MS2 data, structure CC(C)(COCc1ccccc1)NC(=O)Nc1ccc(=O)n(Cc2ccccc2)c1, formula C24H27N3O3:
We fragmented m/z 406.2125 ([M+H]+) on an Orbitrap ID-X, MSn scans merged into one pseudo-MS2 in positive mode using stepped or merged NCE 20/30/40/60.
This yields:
m/z                   relative abundance
65.038                17
91.054                100
180.138               4
181.101               2
201.102               12
227.082               9
406.212               14
